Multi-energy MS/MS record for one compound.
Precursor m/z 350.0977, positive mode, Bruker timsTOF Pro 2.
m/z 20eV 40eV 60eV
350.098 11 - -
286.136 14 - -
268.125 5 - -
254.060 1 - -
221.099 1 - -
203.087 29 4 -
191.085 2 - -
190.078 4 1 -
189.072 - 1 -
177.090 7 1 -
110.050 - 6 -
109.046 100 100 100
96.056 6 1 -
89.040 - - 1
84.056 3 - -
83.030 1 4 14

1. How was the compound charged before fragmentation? [M+H]+
2. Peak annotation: 109.046 C7H6F+
3. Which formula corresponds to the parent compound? C16H16FN3O3S
4. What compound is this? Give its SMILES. Cc1cc(S(=O)(=O)Nc2ccnn2Cc2ccc(F)cc2)c(C)o1
